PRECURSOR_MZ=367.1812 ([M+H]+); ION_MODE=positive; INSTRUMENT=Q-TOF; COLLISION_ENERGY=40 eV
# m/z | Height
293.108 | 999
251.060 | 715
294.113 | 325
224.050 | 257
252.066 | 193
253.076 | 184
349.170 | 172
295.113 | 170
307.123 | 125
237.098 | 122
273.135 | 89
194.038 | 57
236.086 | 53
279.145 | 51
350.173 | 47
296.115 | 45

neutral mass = 366.1726
precursor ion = C17H27N4O3S+
fragments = 349.170 C17H25N4O2S+, 307.123 C14H19N4O2S+, 293.108 C13H17N4O2S+, 253.076 C10H13N4O2S+, 251.060 C10H11N4O2S+
neutral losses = H2O (water) to 349.170
formula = C17H26N4O3S
rdbe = 7
groups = alcohol, thioether, pyrimidine
smiles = CCCn1c(=O)n(C)c(=O)c2c(SCC(C)(C)O)nc(C(C)C)nc21
